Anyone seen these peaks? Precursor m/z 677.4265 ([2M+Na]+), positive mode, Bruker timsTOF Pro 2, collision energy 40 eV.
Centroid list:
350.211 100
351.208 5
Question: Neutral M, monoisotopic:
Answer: 327.2198
Question: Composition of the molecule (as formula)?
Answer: C21H29NO2
